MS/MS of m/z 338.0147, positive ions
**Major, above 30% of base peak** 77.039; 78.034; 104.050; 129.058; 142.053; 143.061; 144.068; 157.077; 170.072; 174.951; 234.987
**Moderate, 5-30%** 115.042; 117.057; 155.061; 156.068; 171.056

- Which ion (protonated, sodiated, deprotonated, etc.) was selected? [M+H]+
- Provide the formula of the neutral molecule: C13H12BrN3O3
- Precursor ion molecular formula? C13H13BrN3O3+
- What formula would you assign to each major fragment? 142.053 C9H6N2+; 104.050 C7H6N+; 77.039 C6H5+
- Please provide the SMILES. COC(=O)CNc1cccc(Oc2ncc(Br)cn2)c1
- MS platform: Bruker timsTOF Pro 2
- Which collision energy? 60 eV
- Collision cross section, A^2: 164.2
